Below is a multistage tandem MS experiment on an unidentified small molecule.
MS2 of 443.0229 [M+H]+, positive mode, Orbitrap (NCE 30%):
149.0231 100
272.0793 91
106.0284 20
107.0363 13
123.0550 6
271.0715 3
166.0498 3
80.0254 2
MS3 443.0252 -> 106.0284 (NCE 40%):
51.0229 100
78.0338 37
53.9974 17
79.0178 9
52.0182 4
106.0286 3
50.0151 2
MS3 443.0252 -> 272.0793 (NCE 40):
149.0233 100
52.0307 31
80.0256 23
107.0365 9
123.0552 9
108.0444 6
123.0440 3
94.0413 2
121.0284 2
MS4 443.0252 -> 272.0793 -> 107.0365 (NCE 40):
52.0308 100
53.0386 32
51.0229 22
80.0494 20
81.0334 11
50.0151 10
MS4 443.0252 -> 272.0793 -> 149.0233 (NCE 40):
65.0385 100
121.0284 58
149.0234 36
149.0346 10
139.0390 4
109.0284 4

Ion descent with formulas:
C20H16BrN2O5+ -(C14H12BrNO4)-> C6H4NO+
C20H16BrN2O5+ -(C6H4BrO)-> C14H12N2O4+ -(C8H7NO3)-> C6H5NO+
C20H16BrN2O5+ -(C6H4BrO)-> C14H12N2O4+ -(C6H7N2O)-> C8H5O3+
Assigned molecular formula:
C20H15BrN2O5
Connectivity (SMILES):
O=C(NN=Cc1ccc(COc2ccc(Br)cc2)o1)c1ccc2c(c1)OCO2
